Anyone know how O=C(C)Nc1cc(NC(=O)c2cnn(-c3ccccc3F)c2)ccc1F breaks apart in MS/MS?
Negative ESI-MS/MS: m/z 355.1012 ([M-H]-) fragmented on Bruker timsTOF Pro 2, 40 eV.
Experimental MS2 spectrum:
intense (> 30 %): 110.0409, 141.0464, 161.0523, 173.0360 | moderate (5–30 %): 125.0523, 134.0413, 167.0625 | faint (≤ 5 %): 147.0559
